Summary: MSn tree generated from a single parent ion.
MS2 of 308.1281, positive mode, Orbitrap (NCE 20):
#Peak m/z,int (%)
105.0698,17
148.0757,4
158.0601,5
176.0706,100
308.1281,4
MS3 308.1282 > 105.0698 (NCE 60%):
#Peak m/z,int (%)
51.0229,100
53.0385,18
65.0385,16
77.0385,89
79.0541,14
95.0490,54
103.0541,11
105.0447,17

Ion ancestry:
C19H18NO3+ -(C11H9NO3)-> C8H9+
{"adduct": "[M+H-H2O]+", "formula": "C19H19NO4", "smiles": "Cc1cccc(CC(=O)NCC(O)c2ccc(-c3ccco3)o2)c1"}
